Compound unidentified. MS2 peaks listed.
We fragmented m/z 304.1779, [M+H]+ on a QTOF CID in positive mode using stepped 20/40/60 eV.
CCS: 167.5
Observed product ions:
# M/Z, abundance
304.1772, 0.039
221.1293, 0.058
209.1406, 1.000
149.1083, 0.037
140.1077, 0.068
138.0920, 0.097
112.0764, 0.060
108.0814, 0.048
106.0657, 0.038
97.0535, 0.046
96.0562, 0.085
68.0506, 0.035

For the [M+H]+ case the neutral comes to 304.1779 - 1.0073 = 303.1706 Da.
For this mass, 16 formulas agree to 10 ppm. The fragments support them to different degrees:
C12H22FN5O3 -0.1 ppm, 91%
C15H21N5O2 +3.6 ppm, 95%
C15H29NOS2 +5.2 ppm, 81%
C10H22ClN9 +6.4 ppm, 81%
C12H25N5O2S -7.5 ppm, 91%
Formula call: C15H21N5O2 | +3.6 ppm | RDBE 8
Given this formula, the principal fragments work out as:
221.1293 C12H17N2O2+, loss of C3H5N3
209.1406 C10H17N4O+, loss of C5H5NO
149.1083 C9H13N2+, loss of C6H9N3O2
138.0920 C8H12NO+, loss of C7H10N4O
112.0764 C6H10NO+, loss of C9H12N4O
108.0814 C7H10N+, loss of C8H12N4O2
106.0657 C7H8N+, loss of C8H14N4O2
96.0562 C4H6N3+, loss of C11H16N2O2
68.0506 C4H6N+, loss of C11H16N4O2
Annotation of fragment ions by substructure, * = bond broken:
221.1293 *CN1CC(OC)CC1COc1cccnc1
209.1406 *CC1CC(OC)CN1Cc1cnnn1C
138.0920 *CC(*)COc1cccnc1
96.0562 *Cc1cnnn1C
Our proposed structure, COC1CC(COc2cccnc2)N(Cc2cnnn2C)C1, matches the formula C15H21N5O2.
